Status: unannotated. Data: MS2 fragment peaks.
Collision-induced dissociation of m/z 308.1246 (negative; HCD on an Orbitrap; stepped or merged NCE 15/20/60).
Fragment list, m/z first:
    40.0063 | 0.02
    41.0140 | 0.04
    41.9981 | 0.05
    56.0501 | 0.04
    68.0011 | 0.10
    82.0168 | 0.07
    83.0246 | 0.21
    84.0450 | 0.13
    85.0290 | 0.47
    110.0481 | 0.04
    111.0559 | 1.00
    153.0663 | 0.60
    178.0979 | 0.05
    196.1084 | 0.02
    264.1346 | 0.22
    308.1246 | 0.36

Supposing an [M-H]- ion, M works out to 308.1246 + 1.0073 = 309.1319 Da.
13 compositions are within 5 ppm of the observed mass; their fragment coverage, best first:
C12H21F2N3O2S -1.2 ppm, 100%
C14H19N3O5 -1.9 ppm, 100%
C9H20ClN7O3 +0.8 ppm, 91%
C15H20FN3OS +2.5 ppm, 57%
C13H25FNO2PS -2.9 ppm, 29%
Tie-break: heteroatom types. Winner C14H19N3O5 (-1.9 ppm, RDBE 7); runner-up C12H21F2N3O2S needs more element kinds.
Proposed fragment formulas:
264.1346 C13H18N3O3-, loss of carbon dioxide (CO2)
153.0663 C7H9N2O2-, loss of C7H9NO3
111.0559 C5H7N2O-, loss of C9H11NO4
85.0290 C4H5O2-, loss of C10H13N3O3
83.0246 C3H3N2O-, loss of C11H15NO4
Everything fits CC(C)c1nc(C2CN(C(=O)C3(C(=O)O)CC3)CCO2)no1, a C14H19N3O5 molecule.
